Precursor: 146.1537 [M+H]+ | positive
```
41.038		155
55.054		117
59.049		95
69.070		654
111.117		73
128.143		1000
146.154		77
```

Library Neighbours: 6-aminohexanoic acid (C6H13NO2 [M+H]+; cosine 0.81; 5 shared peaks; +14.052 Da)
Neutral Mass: 145.1467
Candidate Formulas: C8H19NO (-1.7 ppm)
Formula: C8H19NO
Smiles: C(C)(N)CCCC(C)(C)O
Name: heptaminol
Instrument: Orbitrap ID-X, MSn scans merged into one pseudo-MS2
Collision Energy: NCE 15/20/40/60 merged
